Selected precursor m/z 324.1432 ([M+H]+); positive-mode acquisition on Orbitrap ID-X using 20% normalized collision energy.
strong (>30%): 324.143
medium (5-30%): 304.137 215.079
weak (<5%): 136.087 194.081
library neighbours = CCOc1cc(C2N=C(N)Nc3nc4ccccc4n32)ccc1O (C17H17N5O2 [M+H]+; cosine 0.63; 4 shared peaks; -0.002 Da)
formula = C15H16F3N5
fragments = 304.137 C15H16F2N5+, 215.079 C10H10F3N2+, 136.087 C7H10N3+
groups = pyridine; piperazine; pyrimidine; trifluoromethyl
smiles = Cc1cncnc1N1CCN(c2ccc(C(F)(F)F)cn2)CC1
